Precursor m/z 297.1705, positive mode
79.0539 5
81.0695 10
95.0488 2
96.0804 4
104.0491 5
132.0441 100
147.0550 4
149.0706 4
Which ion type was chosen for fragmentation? [M+H]+
Anyone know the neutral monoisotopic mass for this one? 296.1637
Formula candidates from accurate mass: C17H28S2 (-0.1 ppm), C9H24N6O3S (+0.6 ppm), C17H20N4O (-1.6 ppm), C12H20F4N4 (+2.7 ppm); 10 CHNOPSFCl formulas within 5 ppm
What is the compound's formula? C17H20N4O
Precursor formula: C17H21N4O+
Which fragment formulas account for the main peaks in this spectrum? 132.0441 C8H6NO+, 81.0695 C6H9+, 79.0539 C6H7+
Output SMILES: O=C(Nc1cccc(Cn2ccnc2)c1)N1C2CCC1CC2
Which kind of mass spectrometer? Orbitrap ID-X
Collision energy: 60% (normalized)
